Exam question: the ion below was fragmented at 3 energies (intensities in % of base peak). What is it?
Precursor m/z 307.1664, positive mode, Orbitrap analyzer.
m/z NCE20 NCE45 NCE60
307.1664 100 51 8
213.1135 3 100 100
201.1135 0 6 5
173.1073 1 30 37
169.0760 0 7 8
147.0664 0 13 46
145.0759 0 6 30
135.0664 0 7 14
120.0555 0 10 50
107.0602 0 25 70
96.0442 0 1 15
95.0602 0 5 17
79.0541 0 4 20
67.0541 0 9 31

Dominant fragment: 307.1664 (C17H19N6+) at low energy, 213.1135 (C12H13N4+) at high energy.
Precursor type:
[M+H]+
What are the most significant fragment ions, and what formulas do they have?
213.1135 C12H13N4+; 173.1073 C11H13N2+; 147.0664 C7H7N4+; 145.0759 C9H9N2+; 135.0664 C6H7N4+; 120.0555 C6H6N3+; 107.0602 C6H7N2+; 95.0602 C5H7N2+
What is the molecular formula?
C17H18N6
Can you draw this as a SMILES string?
N1(c2ccc3nccn3n2)CCC2CN(c3ccccn3)CC21
Molecule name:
2-(1-{imidazo[1,2-b]pyridazin-6-yl}-octahydropyrrolo[3,4-b]pyrrol-5-yl)pyridine
